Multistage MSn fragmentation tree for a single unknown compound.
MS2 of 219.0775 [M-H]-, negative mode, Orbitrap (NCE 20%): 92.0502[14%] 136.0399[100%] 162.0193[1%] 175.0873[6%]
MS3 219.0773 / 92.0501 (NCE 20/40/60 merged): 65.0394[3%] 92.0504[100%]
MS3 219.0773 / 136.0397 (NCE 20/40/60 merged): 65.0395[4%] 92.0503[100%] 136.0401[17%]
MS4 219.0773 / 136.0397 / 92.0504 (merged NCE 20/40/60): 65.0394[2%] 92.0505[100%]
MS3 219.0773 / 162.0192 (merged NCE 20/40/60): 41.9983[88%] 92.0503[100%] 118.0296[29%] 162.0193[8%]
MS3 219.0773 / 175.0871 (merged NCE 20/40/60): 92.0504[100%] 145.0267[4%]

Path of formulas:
C11H11N2O3-, minus C5H5NO3 gives C6H6N-
C11H11N2O3-, minus C4H5NO gives C7H6NO2-, minus CO2 gives C6H6N-
C11H11N2O3-, minus C3H7N gives C8H4NO3-
C11H11N2O3-, minus CO2 gives C10H11N2O-
FORMULA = C11H12N2O3
SMILES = C1CC1NC(=O)Nc1cccc(C(=O)O)c1
